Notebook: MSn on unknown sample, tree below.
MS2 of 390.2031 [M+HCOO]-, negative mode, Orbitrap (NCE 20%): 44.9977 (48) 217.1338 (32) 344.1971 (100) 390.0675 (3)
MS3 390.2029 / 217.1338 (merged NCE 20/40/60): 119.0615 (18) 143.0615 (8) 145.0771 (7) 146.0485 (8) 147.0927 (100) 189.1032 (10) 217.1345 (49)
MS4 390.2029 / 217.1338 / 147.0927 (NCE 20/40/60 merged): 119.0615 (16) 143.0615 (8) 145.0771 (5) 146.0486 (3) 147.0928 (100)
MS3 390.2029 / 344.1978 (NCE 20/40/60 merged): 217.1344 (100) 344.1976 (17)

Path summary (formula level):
C20H28N3O5-, minus C7H11NO4 gives C13H17N2O-, minus C4H6O gives C9H11N2-
C20H28N3O5-, minus CH2O2 gives C19H26N3O3-
{"formula": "C19H27N3O3", "smiles": "C1Cc2ccc(NC(=O)NCC3CCCO3)cc2N(C(=O)C(C)C)C1"}
